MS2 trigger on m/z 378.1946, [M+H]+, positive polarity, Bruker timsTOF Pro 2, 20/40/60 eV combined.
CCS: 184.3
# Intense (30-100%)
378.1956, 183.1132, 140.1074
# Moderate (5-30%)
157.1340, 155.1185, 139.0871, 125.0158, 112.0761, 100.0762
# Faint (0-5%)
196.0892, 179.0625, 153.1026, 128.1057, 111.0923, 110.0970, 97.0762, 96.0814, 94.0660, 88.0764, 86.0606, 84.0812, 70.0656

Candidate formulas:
C20H28ClN3O2 (+0.8 ppm), C17H29ClFN3O3 (-2.2 ppm), C10H28FN7O5S (+4.4 ppm); 60 CHNOPSFCl formulas within 10 ppm
Which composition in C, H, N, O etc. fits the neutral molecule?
C20H28ClN3O2
Please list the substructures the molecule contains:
tertiary amine, urea, benzene ring, morpholine, aryl chloride
Proposed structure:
O=C(NCC1(c2ccc(Cl)cc2)CCC1)NCC1(N2CCOCC2)CC1
